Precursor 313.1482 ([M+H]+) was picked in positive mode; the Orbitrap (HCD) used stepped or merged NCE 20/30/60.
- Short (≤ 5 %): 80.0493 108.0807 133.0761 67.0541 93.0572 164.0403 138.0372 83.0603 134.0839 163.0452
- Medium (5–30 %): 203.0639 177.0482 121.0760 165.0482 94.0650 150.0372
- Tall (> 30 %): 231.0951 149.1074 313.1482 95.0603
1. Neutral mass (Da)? 312.1409
2. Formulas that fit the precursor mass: C17H20N4S (+0.2 ppm), C15H22FN2O2P (+2.0 ppm), C15H27Cl2FO (-4.4 ppm); 15 CHNOPSFCl formulas within 5 ppm
3. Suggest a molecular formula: C17H20N4S
4. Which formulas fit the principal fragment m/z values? 231.0951 C13H15N2S+; 203.0639 C11H11N2S+; 177.0482 C9H9N2S+; 165.0482 C8H9N2S+; 149.1074 C9H13N2+; 121.0760 C7H9N2+; 95.0603 C5H7N2+; 94.0650 C6H8N+
5. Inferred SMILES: Cc1cccc2sc(N3CCCCC3c3cnn(C)c3)nc12
